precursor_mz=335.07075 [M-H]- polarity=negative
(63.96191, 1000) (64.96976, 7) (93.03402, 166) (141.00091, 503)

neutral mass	336.0780
candidate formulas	C15H16N2O5S (+0.1 ppm), C7H16Cl2F2N8O (-3.5 ppm), C16H12N6OS (-3.9 ppm), C13H13ClF4N4 (+4.6 ppm); 55 CHNOPSFCl formulas within 5 ppm
formula	C15H16N2O5S
rdbe	9
smiles	Cc1cc(C2CCCN2S(=O)(=O)c2ccccc2C(=O)O)on1
instrument	Orbitrap ID-X
collision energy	60% (normalized)
